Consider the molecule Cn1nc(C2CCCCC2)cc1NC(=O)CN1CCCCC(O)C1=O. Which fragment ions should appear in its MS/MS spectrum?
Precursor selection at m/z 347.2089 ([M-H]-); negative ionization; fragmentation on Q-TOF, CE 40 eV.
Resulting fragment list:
163.1114[0.13] 178.1350[1.00] 235.1565[0.24] 247.1569[0.09] 287.1870[0.09] 301.2034[0.96] 319.2133[0.39] 329.1993[0.04] 347.2085[0.10]
